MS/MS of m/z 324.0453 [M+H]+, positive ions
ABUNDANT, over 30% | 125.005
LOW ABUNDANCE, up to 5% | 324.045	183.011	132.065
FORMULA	C15H14ClNO3S
SMILES	Cc1ccsc1C(=O)OCC(=O)NCc1cccc(Cl)c1
INSTRUMENT	Orbitrap ID-X
COLLISION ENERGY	NCE 20
